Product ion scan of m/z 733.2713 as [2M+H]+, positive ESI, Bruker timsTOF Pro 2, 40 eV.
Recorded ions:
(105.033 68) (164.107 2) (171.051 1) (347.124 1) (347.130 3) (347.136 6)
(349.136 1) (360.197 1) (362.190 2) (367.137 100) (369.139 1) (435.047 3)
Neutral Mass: 366.1304
Precursor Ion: C34H35F6N8O4+
Fragments: 105.033 C7H5O+
Diagnostic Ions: 105.033 = benzoyl
Formula: C17H17F3N4O2
Rdbe: 10
Groups: amide, benzene ring, piperazine, pyrazole, trifluoromethyl
Smiles: O=C(Cn1ccc(C(F)(F)F)n1)N1CCN(C(=O)c2ccccc2)CC1
